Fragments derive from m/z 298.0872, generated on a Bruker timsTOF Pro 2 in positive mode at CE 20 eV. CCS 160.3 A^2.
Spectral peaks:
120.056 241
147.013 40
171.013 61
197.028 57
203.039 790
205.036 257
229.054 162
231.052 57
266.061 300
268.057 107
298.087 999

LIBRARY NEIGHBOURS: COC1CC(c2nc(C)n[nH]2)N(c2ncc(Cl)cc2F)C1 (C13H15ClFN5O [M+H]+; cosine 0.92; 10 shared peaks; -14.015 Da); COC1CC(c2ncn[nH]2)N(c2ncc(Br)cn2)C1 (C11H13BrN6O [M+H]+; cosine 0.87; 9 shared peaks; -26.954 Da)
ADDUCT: [M+H]+
NEUTRAL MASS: 297.0793
FORMULA: C12H13ClFN5O
NEUTRAL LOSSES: CH4O (methanol) to 266.061
SMILES: COC1CC(c2ncn[nH]2)N(c2ncc(Cl)cc2F)C1
